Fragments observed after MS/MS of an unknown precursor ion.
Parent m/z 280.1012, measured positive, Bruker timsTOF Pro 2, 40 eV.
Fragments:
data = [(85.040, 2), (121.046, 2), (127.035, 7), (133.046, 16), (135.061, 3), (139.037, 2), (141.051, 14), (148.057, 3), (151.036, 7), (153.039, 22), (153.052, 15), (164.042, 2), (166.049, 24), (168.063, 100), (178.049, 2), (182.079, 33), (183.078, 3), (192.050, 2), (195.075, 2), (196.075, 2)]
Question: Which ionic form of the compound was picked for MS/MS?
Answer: [M+H]+
Question: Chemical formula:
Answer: C12H11F2N5O
Question: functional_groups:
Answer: amide, benzene ring, aryl fluoride
Question: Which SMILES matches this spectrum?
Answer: O=C(Cn1cnnn1)N1CCc2c(F)ccc(F)c2C1
